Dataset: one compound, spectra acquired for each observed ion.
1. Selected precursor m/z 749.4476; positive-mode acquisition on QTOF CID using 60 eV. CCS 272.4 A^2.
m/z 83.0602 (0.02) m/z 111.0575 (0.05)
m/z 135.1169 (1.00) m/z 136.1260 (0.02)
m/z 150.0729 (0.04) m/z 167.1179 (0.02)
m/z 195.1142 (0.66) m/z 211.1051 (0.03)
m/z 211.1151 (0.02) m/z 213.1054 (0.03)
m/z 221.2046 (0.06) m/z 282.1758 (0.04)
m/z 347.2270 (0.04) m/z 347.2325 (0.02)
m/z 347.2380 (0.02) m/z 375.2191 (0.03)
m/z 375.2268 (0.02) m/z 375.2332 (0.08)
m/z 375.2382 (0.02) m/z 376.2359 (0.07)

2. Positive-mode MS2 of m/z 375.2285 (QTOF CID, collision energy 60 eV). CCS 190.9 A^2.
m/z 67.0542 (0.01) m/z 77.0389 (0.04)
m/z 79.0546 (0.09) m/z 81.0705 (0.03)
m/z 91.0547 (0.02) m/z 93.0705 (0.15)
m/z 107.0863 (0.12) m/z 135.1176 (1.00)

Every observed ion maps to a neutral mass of 374.2202 from 749.4476 as [2M+H]+, 374.2212 from 375.2285 as [M+H]+.
1. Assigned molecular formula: C21H30N2O4
2. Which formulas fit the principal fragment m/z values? from the [M+H]+ precursor, 135.1176 C10H15+, 107.0863 C8H11+, 93.0705 C7H9+, 81.0705 C6H9+, 79.0546 C6H7+
3. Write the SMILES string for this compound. O=C(N1CCN(C(=O)C2(C(=O)O)CCC2)CC1)C12CC3CC(CC(C3)C1)C2
